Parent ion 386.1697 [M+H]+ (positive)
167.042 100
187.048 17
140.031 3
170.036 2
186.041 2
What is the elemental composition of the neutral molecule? C18H22F3N3O3. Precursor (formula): C18H23F3N3O3+. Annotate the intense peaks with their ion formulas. 187.048 C8H6F3N2+. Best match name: N-(1-cyclohexyl-1,3-dihydroxypropan-2-yl)-2-(trifluoromethyl)imidazo[1,2-a]pyridine-3-carboxamide. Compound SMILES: O=C(NC(CO)C(O)C1CCCCC1)c1c(C(F)(F)F)nc2ccccn12. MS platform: Bruker timsTOF Pro 2. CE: 60 eV. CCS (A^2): 188.0.
